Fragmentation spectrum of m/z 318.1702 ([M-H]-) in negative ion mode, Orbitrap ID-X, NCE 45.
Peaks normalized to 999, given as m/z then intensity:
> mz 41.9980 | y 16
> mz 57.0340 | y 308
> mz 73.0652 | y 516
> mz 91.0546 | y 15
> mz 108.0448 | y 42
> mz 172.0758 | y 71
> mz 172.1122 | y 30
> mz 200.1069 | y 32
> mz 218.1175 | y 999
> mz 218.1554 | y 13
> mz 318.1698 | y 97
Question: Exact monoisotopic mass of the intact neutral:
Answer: 319.1784
Question: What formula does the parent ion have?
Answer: C18H24NO4-
Question: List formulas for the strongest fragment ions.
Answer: 218.1175 C13H16NO2-, 73.0652 C4H9O-, 57.0340 C3H5O-
Question: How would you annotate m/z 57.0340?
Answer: C3H5O-
Question: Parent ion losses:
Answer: C5H8O2 (C5H8O2 (Boc group as isobutene + CO2)) to 218.1175
Question: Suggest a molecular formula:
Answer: C18H25NO4
Question: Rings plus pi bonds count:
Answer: 7
Question: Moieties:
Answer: carboxylic acid; carbamate; benzene ring; piperidine
Question: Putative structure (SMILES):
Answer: CC(C)(C)OC(=O)N1CCC(Cc2ccccc2)(C(=O)O)CC1
Question: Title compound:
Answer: 4-Benzyl-1-(tert-butoxycarbonyl)piperidine-4-carboxylic acid
